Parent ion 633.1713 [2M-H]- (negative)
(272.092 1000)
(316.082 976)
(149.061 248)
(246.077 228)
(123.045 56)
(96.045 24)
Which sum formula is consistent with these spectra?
C16H15NO6
SMILES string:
O=C(Cc1ccc2c(c1)OCCO2)NCc1ccc(C(=O)O)o1
MS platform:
Bruker timsTOF Pro 2
CE:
20/40/60 eV combined
CCS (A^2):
246.5
